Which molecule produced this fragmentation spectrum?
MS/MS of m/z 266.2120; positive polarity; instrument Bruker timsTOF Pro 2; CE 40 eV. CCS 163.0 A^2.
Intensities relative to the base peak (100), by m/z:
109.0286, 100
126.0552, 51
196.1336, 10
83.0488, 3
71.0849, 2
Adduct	[M+H]+
Formula	C16H27NO2
Smiles	Cc1ccoc1C(=O)N(CC(C)(C)C)CC(C)(C)C
